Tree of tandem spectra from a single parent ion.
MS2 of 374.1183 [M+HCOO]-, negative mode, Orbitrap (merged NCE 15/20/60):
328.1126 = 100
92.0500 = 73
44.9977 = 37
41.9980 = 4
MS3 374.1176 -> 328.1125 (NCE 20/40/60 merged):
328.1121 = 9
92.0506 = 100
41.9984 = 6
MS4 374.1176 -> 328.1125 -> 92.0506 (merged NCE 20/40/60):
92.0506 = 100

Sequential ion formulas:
C18H20N3O4S- -(CH2O2)-> C17H18N3O2S- -(C11H12N2O2S)-> C6H6N-
Which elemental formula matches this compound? C17H19N3O2S. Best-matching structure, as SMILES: O=C(NCCc1ccncc1)c1ccc(OC2CCSC2)nc1.
